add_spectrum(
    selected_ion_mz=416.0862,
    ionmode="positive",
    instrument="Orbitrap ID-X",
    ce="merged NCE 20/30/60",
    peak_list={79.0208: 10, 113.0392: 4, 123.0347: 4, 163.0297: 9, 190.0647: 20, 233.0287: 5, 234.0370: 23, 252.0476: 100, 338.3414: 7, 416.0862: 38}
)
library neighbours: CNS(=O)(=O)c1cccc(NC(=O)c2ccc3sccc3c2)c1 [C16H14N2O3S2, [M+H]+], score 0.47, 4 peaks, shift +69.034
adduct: [M+H-H2O]+
formula: C23H16FN3O3S
smiles: O=C(CSc1nnc(-c2cccc(F)c2)o1)Nc1ccccc1C(=O)c1ccccc1
